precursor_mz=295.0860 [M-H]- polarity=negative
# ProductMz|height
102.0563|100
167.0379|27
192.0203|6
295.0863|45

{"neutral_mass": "296.0928", "formula": "C14H17ClN2O3", "fragments": "192.0203 C10H7ClNO-, 167.0379 C8H8ClN2-, 102.0563 C4H8NO2-", "smiles": "CC(C)(O)C(=O)NC1CC(=O)N(c2ccccc2Cl)C1", "instrument": "Bruker timsTOF Pro 2", "collision_energy": "20 eV", "ccs": "171.2"}
